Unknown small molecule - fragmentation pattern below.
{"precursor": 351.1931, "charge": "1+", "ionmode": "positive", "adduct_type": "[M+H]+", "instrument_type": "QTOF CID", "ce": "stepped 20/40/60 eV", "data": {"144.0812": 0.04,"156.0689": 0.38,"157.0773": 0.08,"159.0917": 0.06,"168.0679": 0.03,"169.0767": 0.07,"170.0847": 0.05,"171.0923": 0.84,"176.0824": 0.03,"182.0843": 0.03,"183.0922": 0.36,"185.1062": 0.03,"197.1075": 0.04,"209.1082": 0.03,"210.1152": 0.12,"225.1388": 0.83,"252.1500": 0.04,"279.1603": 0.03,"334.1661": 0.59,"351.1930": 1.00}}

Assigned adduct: [M+H]+. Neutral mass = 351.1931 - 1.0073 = 350.1858 Da.
With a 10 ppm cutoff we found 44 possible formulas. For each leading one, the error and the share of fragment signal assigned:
C19H22N6O +0.9 ppm, 100%
C16H23FN6O2 -2.4 ppm, 98%
C19H27FN2OS +8.6 ppm, 98%
Tied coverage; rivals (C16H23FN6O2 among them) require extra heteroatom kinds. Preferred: C19H22N6O, +0.9 ppm, RDBE 12.
With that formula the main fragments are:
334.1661 C19H20N5O+, loss of ammonia (H3N)
225.1388 C15H17N2+, loss of C4H6N4O
183.0922 C12H11N2+, loss of C7H12N4O
171.0923 C11H11N2+, loss of C8H12N4O
156.0689 C10H8N2+, loss of C9H15N4O
Compound: Cc1ccc2nccc(N3CCC(n4cnc(C(N)=O)c4N)CC3)c2c1; Formula: C19H22N6O
